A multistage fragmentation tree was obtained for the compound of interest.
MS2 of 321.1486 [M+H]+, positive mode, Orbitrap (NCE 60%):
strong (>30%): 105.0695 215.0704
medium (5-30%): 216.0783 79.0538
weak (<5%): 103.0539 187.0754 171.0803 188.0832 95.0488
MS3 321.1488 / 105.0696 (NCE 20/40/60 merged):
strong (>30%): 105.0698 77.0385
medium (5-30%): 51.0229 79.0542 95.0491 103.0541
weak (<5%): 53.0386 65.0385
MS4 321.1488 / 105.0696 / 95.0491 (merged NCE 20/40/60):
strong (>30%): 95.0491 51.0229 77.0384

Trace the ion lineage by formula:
C21H21O3+, minus C13H12O3 gives C8H9+
- Which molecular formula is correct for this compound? C21H20O3
- Give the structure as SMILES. Cc1cccc(COc2cc(C)cc3oc(=O)c4c(c23)CCC4)c1
